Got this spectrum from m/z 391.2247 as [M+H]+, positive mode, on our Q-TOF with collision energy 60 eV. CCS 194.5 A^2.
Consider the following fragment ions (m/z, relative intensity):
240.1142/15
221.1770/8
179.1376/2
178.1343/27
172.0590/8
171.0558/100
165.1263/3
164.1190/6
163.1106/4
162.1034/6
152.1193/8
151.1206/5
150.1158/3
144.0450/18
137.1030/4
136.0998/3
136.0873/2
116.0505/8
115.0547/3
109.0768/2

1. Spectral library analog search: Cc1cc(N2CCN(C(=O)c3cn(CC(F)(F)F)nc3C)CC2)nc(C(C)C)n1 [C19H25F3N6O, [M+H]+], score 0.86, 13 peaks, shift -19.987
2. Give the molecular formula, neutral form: C22H26N6O
3. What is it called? 4-methyl-6-[4-(3-phenyl-1H-pyrazole-4-carbonyl)piperazin-1-yl]-2-(propan-2-yl)pyrimidine
4. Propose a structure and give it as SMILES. Cc1cc(N2CCN(C(=O)c3c[nH]nc3-c3ccccc3)CC2)nc(C(C)C)n1
